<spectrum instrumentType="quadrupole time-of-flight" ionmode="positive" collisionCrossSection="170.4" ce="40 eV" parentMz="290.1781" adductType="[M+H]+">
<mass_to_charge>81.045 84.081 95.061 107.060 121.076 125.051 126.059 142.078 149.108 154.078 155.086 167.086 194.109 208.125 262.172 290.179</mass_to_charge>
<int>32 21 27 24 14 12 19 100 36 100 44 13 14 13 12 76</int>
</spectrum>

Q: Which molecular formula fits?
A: C15H20FN5
Q: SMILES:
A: Cc1nc(C)c(F)c(N2CCC(Cc3ccn[nH]3)CC2)n1
